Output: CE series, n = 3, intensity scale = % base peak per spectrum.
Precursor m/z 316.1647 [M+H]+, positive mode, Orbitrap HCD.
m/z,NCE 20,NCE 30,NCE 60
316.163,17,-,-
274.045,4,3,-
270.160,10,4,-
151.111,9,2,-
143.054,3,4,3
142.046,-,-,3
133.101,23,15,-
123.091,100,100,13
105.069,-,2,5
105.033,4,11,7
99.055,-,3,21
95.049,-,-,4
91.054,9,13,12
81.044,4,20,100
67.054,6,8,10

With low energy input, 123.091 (C7H11N2+) is the prominent product ion; with high energy input, 81.044 (C4H5N2+) is.
Identify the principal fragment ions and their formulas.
270.160 C16H20N3O+; 123.091 C7H11N2+; 105.033 C7H5O+; 91.054 C7H7+; 81.044 C4H5N2+
Molecular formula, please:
C17H21N3O3
Give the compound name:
4-{[1-(propan-2-yl)-1H-pyrazol-3-yl]methyl}-2,3,4,5-tetrahydro-1,4-benzoxazepine-5-carboxylic acid
SMILES:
CC(C)n1ccc(CN2CCOc3ccccc3C2C(=O)O)n1
